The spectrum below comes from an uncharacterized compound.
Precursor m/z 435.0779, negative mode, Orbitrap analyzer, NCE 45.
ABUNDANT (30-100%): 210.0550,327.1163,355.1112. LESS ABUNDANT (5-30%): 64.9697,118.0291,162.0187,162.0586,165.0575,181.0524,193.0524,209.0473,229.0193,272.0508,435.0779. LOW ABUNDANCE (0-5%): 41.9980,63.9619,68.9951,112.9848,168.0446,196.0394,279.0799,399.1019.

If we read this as [M-H]-, the neutral should be 435.0779 + 1.0073 = 436.0852 Da.
Tolerance 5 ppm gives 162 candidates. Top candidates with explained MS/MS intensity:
C14H22ClN6O4PS +0.5 ppm, 98%
C10H19ClF2N8O5S -0.9 ppm, 99%
C17H23F2N2O3PS2 -0.9 ppm, 99%
C20H21ClN2O5S -1.8 ppm, 98%
Fragment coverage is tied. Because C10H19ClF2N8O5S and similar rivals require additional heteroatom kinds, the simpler C20H21ClN2O5S is chosen (-1.8 ppm; RDBE 11).
Observed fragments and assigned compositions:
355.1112 C19H19N2O3S-, loss of CHClO2
210.0550 C13H8NO2-, loss of C7H12ClNO3S
162.0586 C6H12NO2S-, loss of C14H8ClNO3
162.0187 C8H4NO3-, loss of C12H16ClNO2S
118.0291 C7H4NO-, loss of C13H16ClNO4S
Matched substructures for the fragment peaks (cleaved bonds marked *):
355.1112 *c1ccccc1NC(=O)c1cc(S(=O)(=O)N2CCCCCC2)ccc1*
162.0586 *S(=O)(=O)N1CCCCCC1
162.0187 *C(=O)Nc1ccccc1C(=O)O
Which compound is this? 2-[5-(Azepane-1-sulfonyl)-2-chloro-benzoylamino]-benzoic acid, C20H21ClN2O5S, SMILES O=C(Nc1ccccc1C(=O)O)c1cc(S(=O)(=O)N2CCCCCC2)ccc1Cl.
